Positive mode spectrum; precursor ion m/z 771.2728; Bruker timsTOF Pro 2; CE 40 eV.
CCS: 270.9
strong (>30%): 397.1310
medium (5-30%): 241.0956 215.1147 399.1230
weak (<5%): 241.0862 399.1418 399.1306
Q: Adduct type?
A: [2M+Na]+
Q: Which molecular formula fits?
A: C18H22N4O3S
Q: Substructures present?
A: amide; urea; benzene ring; thiazole
Q: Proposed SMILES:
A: CN(C)C(=O)c1cccc(CCNC(=O)Nc2nc3c(s2)COCC3)c1
